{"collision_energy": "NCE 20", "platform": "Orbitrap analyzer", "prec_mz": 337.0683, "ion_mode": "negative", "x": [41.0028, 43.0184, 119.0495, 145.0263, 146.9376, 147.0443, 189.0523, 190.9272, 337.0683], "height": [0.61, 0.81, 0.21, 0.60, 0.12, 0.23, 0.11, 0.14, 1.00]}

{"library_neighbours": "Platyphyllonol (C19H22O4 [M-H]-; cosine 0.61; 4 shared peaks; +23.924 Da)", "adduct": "[M-H]-", "formula": "C17H13F3O4", "fragments": "147.0443 C9H7O2-, 145.0263 C7H4F3-, 119.0495 C8H7O-, 43.0184 C2H3O-, 41.0028 C2HO-", "smiles": "CC(OC(=O)c1ccccc1C(=O)O)c1ccccc1C(F)(F)F"}
